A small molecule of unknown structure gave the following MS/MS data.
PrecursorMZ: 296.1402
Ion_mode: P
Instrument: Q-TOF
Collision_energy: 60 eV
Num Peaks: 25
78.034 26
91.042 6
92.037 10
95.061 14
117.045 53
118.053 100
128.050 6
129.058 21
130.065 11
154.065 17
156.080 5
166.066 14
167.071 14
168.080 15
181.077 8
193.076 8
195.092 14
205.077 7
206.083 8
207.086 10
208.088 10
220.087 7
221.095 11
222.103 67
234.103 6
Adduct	[M+H]+
Neutral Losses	C3H6O2 (C3H6O2 (methyl acetate or propionic acid)) to 222.103
Formula	C17H17N3O2
Groups	amide; methoxy; benzene ring; pyridine; imidazole
Smiles	COCCc1ccccc1NC(=O)c1ccc2nccn2c1
